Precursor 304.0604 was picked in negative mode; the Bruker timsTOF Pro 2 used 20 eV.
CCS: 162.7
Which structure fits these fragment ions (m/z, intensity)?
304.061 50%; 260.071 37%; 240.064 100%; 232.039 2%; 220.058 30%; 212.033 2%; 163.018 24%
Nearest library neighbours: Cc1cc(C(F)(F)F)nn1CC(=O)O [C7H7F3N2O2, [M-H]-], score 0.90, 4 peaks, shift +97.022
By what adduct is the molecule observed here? [M-H]-
If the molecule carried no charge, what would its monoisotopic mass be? 305.0675
Which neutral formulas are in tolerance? C13H11F4NO3 (+0.6 ppm), C8H17F2N3O3S2 (-0.9 ppm), C16H13F2NOS (-3.0 ppm); 57 CHNOPSFCl formulas within 10 ppm
Identify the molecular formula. C13H11F4NO3
Can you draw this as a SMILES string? O=C(O)C1CCCN1C(=O)c1cc(F)cc(C(F)(F)F)c1
Compound: 1-[3-fluoro-5-(trifluoromethyl)benzoyl]pyrrolidine-2-carboxylic acid
